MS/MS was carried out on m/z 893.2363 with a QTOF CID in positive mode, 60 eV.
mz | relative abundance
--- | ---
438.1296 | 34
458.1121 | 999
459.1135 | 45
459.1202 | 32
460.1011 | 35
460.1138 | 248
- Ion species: [2M+Na]+
- If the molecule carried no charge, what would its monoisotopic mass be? 435.1229
- Chemical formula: C20H23Cl2N5O2
